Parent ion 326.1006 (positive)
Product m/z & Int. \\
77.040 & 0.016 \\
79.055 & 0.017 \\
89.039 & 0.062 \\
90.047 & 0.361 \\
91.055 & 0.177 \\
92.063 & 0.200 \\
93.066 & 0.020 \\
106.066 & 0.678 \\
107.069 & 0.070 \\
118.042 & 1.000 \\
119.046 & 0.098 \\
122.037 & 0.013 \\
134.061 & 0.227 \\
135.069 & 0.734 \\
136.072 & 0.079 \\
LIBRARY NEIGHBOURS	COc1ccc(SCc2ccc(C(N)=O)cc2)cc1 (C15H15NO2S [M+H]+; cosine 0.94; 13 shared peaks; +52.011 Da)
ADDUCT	[M+H]+
FORMULA	C16H14F3NO3
FRAGMENTS	91.055 C7H7+
NAME	4-{[2-(2,2,2-trifluoroethoxy)phenoxy]methyl}benzamide
SMILES	NC(=O)c1ccc(COc2ccccc2OCC(F)(F)F)cc1
INSTRUMENT	Bruker timsTOF Pro 2
COLLISION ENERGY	40 eV
CCS	174.2
